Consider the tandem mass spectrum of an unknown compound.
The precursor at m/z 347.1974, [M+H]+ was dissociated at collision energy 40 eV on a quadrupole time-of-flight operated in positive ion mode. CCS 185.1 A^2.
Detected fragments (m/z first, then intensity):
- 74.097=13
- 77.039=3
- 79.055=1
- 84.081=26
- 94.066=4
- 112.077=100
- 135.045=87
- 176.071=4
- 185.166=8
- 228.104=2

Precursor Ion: C19H27N2O4+
Fragments: 185.166 C10H21N2O+; 135.045 C8H7O2+; 112.077 C6H10NO+; 84.081 C5H10N+; 74.097 C4H12N+
Formula: C19H26N2O4
Rdbe: 8
Groups: amide; benzene ring; piperidine
Smiles: CC(C)N(C)C(=O)C1CCN(C(=O)Cc2ccc3c(c2)OCO3)CC1
